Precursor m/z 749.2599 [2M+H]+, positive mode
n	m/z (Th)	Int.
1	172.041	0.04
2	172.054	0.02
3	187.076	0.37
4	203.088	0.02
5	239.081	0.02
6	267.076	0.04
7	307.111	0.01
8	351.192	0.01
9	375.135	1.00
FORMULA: C22H18N2O4
FRAGMENTS: 375.135 C22H19N2O4+, 267.076 C15H11N2O3+, 187.076 C12H11O2+
GROUPS: amide, methoxy, benzene ring, pyridine, furan
SMILES: COc1ccc(C(NC(=O)c2cc(O)nc3ccccc23)c2ccco2)cc1
INSTRUMENT: Bruker timsTOF Pro 2
COLLISION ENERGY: stepped 20/40/60 eV
CCS: 257.8
